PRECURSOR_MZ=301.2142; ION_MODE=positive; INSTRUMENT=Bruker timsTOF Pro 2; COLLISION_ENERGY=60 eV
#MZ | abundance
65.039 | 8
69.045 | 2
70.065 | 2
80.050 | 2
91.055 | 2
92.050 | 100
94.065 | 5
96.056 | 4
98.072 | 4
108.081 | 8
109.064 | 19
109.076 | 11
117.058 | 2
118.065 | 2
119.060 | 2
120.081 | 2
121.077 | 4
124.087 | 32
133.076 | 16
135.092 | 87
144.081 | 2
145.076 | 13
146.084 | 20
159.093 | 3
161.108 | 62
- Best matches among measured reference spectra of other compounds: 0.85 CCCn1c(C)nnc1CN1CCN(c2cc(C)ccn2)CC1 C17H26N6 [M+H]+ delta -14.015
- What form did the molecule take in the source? [M+H]+
- Candidate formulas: C18H27F3 (+1.5 ppm), C13H25FN6O (-1.5 ppm), C16H24N6 (+2.3 ppm), C15H29ClN4 (-3.8 ppm); 9 CHNOPSFCl formulas within 10 ppm
- Suggest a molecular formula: C16H24N6
- Interpreted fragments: 161.108 C10H13N2+, 146.084 C9H10N2+, 145.076 C9H9N2+, 135.092 C8H11N2+, 133.076 C8H9N2+, 124.087 C6H10N3+, 109.064 C5H7N3+, 92.050 C6H6N+
- Give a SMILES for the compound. CCc1n[nH]c(C(C)N2CCN(c3cc(C)ccn3)CC2)n1
